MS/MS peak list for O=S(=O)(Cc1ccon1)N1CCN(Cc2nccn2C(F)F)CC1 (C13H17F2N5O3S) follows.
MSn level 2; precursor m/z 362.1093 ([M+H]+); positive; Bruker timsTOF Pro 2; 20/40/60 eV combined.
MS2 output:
83.061;4 <C4H7N2+>, 97.077;7 <C5H9N2+>, 98.084;12 <C5H10N2+>, 244.076;100 <C9H14N3O3S+>, 362.110;21 <C13H18F2N5O3S+>
CCS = 175.2
